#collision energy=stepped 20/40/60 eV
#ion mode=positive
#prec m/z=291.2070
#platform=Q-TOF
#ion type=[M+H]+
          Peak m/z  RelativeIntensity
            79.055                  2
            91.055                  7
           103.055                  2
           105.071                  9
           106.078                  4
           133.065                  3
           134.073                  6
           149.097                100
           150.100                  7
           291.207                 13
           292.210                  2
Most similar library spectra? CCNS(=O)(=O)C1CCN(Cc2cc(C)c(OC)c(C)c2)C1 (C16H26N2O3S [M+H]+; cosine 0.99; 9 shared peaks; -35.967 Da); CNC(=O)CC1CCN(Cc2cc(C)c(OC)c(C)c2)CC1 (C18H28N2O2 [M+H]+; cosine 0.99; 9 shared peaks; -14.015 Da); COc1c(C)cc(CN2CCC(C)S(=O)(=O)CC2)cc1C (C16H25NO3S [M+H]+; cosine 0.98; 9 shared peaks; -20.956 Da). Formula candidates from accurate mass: C17H26N2O2 (+1.0 ppm), C14H27FN2O3 (-2.9 ppm), C15H31O3P (-4.7 ppm), C16H31ClO2 (-5.3 ppm), C10H23FN8O (+6.3 ppm); 8 CHNOPSFCl formulas within 10 ppm. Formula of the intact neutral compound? C17H26N2O2. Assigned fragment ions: 149.097 C10H13O+, 134.073 C9H10O+, 133.065 C9H9O+, 106.078 C8H10+, 105.071 C8H9+, 91.055 C7H7+. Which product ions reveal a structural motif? 91.055 = benzyl/tropylium. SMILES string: COc1c(C)cc(CN(C)C(=O)C2CCC(N)C2)cc1C.
